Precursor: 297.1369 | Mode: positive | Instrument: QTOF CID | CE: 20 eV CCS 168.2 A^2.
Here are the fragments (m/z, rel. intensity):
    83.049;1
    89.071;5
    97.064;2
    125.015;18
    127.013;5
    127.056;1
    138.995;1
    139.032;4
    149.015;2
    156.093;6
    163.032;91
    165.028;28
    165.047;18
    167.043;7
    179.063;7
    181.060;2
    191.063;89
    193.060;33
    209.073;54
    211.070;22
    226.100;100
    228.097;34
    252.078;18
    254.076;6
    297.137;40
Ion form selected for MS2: [M+H]+
Precursor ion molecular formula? C15H22ClN2O2+
For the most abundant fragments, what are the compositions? 226.100 C12H17ClNO+; 209.073 C12H14ClO+; 191.063 C12H12Cl+; 165.047 C10H10Cl+; 163.032 C10H8Cl+
Suggest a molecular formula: C15H21ClN2O2
Please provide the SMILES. CCNC(=O)NCC1(c2cccc(Cl)c2)CCOCC1
What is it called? 1-{[4-(3-chlorophenyl)oxan-4-yl]methyl}-3-ethylurea
